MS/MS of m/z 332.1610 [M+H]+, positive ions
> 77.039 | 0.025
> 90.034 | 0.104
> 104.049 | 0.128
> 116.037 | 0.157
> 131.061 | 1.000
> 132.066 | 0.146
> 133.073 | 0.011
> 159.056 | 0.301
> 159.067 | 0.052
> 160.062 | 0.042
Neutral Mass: 331.1532
Candidate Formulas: C17H21N3O4 (+1.6 ppm), C10H18FN9O3 (+6.2 ppm), C12H27FNO6P (-6.9 ppm), C13H27ClFNO5 (-7.4 ppm); 43 CHNOPSFCl formulas within 10 ppm
Formula: C17H21N3O4
Fragments: 159.056 C9H7N2O+, 131.061 C8H7N2+, 116.037 C7H4N2+, 104.049 C7H6N+, 90.034 C6H4N+
Diagnostic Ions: 77.039 = phenyl
Rdbe: 9
Smiles: Cn1cnc2cc(C(=O)N(CCC(=O)O)CC3CCCO3)ccc21
Instrument: Bruker timsTOF Pro 2
Collision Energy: 60 eV
Ccs: 179.2
